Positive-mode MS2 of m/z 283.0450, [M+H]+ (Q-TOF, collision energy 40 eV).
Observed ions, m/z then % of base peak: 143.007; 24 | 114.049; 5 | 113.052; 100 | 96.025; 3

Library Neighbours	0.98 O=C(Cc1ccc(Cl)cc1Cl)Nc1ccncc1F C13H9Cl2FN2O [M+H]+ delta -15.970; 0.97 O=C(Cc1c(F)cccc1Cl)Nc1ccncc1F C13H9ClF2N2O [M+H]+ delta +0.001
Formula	C13H9ClF2N2O
Smiles	O=C(Cc1ccc(F)cc1Cl)Nc1ccncc1F
Name	2-(2-chloro-4-fluorophenyl)-N-(3-fluoropyridin-4-yl)acetamide
